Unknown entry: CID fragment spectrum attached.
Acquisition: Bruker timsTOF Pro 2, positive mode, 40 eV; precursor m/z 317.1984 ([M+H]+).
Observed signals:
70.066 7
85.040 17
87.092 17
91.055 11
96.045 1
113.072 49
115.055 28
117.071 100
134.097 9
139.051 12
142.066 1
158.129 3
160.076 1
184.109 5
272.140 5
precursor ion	C17H25N4O2+
fragments	117.071 C9H9+; 115.055 C9H7+; 113.072 C5H9N2O+
formula	C17H24N4O2
groups	urea; benzene ring; pyrrolidine
smiles	N(CC)C(=O)N1CCC(NC(=O)NC2CC2c2ccccc2)C1
